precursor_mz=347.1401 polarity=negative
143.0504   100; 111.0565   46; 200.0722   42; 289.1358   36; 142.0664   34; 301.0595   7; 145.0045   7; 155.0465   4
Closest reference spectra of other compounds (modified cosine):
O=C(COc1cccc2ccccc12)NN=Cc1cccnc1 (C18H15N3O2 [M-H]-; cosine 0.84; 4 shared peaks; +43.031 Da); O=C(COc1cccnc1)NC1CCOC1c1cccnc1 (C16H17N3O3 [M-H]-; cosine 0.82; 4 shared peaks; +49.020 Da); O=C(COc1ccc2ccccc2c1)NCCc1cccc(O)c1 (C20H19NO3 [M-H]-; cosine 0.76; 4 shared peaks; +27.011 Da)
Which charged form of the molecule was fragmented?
[M-H]-
Monoisotopic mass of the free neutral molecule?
348.1474
Formulas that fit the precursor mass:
C21H20N2O3 (0.0 ppm), C19H22F2N2S (+0.6 ppm), C16H20F4N2O2 (+3.7 ppm); 32 CHNOPSFCl formulas within 5 ppm
Candidate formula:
C21H20N2O3
Identify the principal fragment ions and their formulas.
289.1358 C19H17N2O-; 200.0722 C12H10NO2-; 143.0504 C10H7O-
Propose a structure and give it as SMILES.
CCOc1cccc(C=NNC(=O)COc2ccc3ccccc3c2)c1
Which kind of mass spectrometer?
Orbitrap ID-X
CE:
NCE 30%
